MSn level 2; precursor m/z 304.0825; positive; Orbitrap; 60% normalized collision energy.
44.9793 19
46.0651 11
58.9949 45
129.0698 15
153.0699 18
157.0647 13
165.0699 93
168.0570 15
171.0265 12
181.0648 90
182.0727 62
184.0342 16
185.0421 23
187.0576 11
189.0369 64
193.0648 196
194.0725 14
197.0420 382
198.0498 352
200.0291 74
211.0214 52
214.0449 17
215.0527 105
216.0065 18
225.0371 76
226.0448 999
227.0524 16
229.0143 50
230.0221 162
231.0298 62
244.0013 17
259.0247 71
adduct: [M+H]+
neutral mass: 303.0752
formula: C16H17NOS2
fragments: 226.0448 C14H10OS+; 198.0498 C13H10S+; 197.0420 C13H9S+
groups: ketone, tertiary amine, thioether, benzene ring, thiophene
smiles: Cc1sc(CN(C)C)c2c1C(=O)c1ccccc1CS2
